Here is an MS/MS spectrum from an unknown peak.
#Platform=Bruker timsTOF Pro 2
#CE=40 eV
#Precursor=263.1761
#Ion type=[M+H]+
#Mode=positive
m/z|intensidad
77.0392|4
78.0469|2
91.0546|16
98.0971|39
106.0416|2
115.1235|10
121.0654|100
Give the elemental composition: C15H22N2O2. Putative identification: 1-[3-(aminomethyl)piperidin-1-yl]-2-(3-methoxyphenyl)ethan-1-one. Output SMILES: COc1cccc(CC(=O)N2CCCC(CN)C2)c1.
